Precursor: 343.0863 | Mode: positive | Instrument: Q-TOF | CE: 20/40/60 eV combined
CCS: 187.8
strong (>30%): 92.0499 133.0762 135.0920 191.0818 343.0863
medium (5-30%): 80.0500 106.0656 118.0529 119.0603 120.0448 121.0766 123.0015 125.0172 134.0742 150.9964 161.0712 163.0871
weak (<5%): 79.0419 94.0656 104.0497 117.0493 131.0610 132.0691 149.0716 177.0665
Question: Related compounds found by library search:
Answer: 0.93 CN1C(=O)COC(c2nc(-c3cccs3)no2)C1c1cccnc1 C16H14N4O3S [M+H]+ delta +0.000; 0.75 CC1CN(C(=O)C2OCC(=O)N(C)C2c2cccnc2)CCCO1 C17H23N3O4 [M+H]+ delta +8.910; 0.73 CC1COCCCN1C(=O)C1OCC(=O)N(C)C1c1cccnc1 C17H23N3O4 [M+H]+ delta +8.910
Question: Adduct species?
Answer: [M+H]+
Question: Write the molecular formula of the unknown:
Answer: C16H14N4O3S
Question: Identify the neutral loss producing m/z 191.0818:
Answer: C6H4N2OS
Question: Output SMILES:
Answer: C1(c2cccnc2)C(c2nc(-c3ccsc3)no2)OCC(=O)N1C
